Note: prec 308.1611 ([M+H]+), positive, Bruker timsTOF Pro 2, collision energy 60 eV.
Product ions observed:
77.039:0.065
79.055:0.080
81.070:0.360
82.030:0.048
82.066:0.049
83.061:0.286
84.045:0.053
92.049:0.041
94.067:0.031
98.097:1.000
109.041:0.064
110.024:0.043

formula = C15H21N3O4
smiles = O=C(CCc1nc(C2CC2)no1)NC1(C(=O)O)CCCCC1
